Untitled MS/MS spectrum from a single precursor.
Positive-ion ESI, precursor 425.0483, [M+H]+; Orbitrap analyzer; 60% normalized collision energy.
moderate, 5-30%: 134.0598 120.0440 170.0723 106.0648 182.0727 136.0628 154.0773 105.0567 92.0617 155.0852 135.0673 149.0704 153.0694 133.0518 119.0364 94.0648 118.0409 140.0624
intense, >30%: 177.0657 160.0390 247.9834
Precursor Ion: C21H18BrN2O3+
Formula: C21H17BrN2O3
Rdbe: 14
Groups: amide; benzene ring; aryl bromide
Smiles: NC(=O)c1ccc(NC(=O)COc2ccc(-c3ccccc3)cc2Br)cc1
Name: 4-({[(3-bromobiphenyl-4-yl)oxy]acetyl}amino)benzamide
